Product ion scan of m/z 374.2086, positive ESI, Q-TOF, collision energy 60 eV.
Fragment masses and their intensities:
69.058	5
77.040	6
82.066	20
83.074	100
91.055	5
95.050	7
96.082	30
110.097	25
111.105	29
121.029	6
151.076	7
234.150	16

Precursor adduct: [M+H]+
What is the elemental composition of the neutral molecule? C20H27N3O4
Candidate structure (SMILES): c1(C2CCCCN2CCOc2ccccc2OC)nnc(C2CCCO2)o1
Best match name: 1-[2-(2-methoxyphenoxy)ethyl]-2-{5-[(2R)-oxolan-2-yl]-1,3,4-oxadiazol-2-yl}piperidine
